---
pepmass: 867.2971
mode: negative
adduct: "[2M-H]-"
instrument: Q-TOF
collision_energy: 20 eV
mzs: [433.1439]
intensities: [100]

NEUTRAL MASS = 434.1512
FORMULA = C21H26N2O6S
FRAGMENTS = 433.1439 C21H25N2O6S-
GROUPS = carboxylic acid, amide, sulfone, benzene ring, piperidine
SMILES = CS(=O)(=O)c1ccc(-c2cnc(CCC(=O)N3CCCC(CCC(=O)O)C3)o2)cc1
NAME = 3-(1-{3-[5-(4-methanesulfonylphenyl)-1,3-oxazol-2-yl]propanoyl}piperidin-3-yl)propanoic acid
